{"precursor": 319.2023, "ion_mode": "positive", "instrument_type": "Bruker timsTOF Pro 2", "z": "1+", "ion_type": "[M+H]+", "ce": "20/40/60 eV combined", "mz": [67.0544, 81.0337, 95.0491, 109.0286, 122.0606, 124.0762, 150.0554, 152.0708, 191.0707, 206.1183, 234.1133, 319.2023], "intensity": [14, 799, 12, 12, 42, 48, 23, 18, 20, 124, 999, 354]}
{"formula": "C18H26N2O3", "name": "rac-1-({5-[(4aR,7aS)-octahydrocyclopenta[b][1,4]oxazine-4-carbonyl]furan-2-yl}methyl)piperidine", "smiles": "O=C(c1ccc(CN2CCCCC2)o1)N1CCOC2CCCC21"}
